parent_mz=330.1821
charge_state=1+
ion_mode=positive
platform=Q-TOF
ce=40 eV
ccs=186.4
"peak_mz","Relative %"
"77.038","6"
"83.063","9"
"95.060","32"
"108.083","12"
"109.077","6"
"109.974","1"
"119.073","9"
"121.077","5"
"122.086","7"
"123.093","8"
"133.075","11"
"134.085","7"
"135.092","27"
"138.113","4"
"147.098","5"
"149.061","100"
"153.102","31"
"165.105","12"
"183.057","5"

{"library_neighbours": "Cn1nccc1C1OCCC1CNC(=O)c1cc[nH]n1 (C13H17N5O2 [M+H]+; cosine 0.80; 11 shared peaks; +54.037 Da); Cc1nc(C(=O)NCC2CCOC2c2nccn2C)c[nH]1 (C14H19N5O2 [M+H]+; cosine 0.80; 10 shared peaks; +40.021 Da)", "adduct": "[M+H]+", "formula": "C18H23N3O3", "diagnostic_ions": "77.038 = phenyl", "groups": "amide; methoxy; benzene ring; pyrazole", "smiles": "COc1ccc(C(=O)NCC2CCOC2c2cnn(C)c2)c(C)c1"}
